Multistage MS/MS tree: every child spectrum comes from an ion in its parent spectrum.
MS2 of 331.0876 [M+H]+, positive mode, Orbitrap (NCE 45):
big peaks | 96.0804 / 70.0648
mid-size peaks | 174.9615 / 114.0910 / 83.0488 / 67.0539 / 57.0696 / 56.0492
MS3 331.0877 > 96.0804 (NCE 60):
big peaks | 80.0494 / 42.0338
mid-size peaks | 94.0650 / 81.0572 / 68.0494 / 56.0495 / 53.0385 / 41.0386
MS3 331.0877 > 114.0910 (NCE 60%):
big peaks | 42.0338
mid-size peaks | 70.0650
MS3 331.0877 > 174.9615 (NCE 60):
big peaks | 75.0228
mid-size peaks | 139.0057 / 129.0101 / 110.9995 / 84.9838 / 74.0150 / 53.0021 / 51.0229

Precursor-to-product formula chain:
C14H20ClN2O3S+ -(C8H10ClNO3S)-> C6H10N+
C14H20ClN2O3S+ -(C8H8ClNO2S)-> C6H12NO+
C14H20ClN2O3S+ -(C8H16N2O)-> C6H4ClO2S+
Q: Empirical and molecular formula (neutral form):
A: C14H19ClN2O3S
Q: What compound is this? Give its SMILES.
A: O=S(=O)(NC1CN(C2CCOCC2)C1)c1ccccc1Cl
